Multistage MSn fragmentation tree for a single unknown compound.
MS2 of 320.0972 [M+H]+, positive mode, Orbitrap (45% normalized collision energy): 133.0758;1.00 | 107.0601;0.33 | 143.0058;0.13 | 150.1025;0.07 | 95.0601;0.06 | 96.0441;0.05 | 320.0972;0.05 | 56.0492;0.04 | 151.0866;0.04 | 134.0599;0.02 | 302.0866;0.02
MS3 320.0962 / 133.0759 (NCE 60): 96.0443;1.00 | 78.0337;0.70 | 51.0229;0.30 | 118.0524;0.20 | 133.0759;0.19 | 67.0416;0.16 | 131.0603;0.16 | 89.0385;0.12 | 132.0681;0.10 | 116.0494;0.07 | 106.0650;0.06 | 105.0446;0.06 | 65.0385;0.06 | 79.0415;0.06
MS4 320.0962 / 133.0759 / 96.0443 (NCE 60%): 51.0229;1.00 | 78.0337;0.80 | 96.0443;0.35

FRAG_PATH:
C16H16ClFN3O+, minus C8H7ClFNO gives C8H9N2+
1. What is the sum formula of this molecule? C16H15ClFN3O
2. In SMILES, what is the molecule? O=C(Cc1c(F)cccc1Cl)NC1CN(c2ccccn2)C1
3. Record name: 2-(2-chloro-6-fluorophenyl)-N-[1-(pyridin-2-yl)azetidin-3-yl]acetamide
